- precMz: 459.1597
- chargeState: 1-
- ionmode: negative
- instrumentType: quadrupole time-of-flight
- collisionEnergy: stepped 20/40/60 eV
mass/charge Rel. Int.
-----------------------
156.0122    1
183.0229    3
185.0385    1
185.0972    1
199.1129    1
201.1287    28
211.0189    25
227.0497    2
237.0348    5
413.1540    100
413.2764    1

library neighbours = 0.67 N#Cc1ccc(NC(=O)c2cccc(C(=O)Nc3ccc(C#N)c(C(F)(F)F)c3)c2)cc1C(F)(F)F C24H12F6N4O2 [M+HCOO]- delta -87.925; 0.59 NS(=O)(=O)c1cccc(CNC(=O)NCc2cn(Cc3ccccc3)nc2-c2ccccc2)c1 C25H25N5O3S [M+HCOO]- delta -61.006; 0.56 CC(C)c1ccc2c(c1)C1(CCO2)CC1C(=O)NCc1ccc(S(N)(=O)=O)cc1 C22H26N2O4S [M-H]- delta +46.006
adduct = [M+HCOO]-
neutral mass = 414.1613
candidate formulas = C22H26N2O4S (+0.4 ppm), C13H31N6O3PS2 (-5.2 ppm), C13H25F2N6O5P (+5.5 ppm), C18H19F5N6 (+5.7 ppm); 158 CHNOPSFCl formulas within 10 ppm
formula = C22H26N2O4S
fragments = 413.1540 C22H25N2O4S-, 201.1287 C14H17O-, 183.0229 C7H7N2O2S-
smiles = c1c(C(C)C)ccc2c1C1(CCO2)CC1C(=O)NCc1cccc(S(N)(=O)=O)c1
